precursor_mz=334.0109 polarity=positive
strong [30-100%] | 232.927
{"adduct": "[M+H]+", "formula": "C12H16BrNO3S", "smiles": "Brc1sc(CNCC2CCOC2)c2c1OCCO2", "instrument": "Orbitrap ID-X", "collision_energy": "20% (normalized)"}
